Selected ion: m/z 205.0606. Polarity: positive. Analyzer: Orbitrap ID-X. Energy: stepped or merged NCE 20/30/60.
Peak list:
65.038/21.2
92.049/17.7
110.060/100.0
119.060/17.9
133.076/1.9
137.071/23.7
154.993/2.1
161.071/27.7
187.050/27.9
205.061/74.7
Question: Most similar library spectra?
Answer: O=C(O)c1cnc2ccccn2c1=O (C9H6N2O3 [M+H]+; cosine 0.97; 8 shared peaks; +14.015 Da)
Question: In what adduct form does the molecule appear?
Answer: [M+H]+
Question: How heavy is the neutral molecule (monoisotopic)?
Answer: 204.0535
Question: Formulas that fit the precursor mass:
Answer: C8H10F2N2S (+0.2 ppm), C10H8N2O3 (-0.8 ppm), C7H12ClF3O (+2.2 ppm), C6H12F3O2P (+3.1 ppm), C5H9ClN6O (+3.4 ppm)
Question: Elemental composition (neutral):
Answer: C10H8N2O3
Question: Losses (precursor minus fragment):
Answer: H2O (water) to 187.050, CO2 (carbon dioxide) to 161.071
Question: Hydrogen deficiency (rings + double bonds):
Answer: 8
Question: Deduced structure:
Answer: Cc1ccc2ncc(C(=O)O)c(=O)n2c1
Question: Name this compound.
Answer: 7-methyl-4-oxo-4H-pyrido[1,2-a]pyrimidine-3-carboxylic acid
